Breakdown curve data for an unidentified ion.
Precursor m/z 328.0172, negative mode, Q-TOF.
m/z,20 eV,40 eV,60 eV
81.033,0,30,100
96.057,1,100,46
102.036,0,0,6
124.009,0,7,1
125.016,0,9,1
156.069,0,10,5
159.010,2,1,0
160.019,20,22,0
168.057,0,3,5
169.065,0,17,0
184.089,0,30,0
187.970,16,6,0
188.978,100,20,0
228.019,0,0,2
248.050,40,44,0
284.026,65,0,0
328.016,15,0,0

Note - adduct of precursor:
[M-H]-
Elemental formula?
C12H12ClN3O4S
Propose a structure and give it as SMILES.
Cc1c(Cl)cc(S(=O)(=O)Nc2ccn(C)n2)cc1C(=O)O
